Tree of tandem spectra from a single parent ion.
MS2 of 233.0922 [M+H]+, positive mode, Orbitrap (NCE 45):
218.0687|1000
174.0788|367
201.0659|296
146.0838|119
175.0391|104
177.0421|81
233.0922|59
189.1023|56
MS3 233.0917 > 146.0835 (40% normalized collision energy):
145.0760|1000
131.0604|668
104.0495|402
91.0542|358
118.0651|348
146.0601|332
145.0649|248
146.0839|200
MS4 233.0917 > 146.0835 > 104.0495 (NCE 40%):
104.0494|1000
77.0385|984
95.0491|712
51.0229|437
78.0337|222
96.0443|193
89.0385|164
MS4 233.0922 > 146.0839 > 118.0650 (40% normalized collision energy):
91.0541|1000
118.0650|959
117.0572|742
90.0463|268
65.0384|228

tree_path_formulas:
C12H13N2O3+ -(C3H3O3)-> C9H10N2+ -(C2H4N)-> C7H6N+
C12H13N2O3+ -(C3H3O3)-> C9H10N2+ -(CH2N)-> C8H8N+
FORMULA: C12H12N2O3
SMILES: COc1ccc(C(=O)O)cc1-c1ccn(C)n1
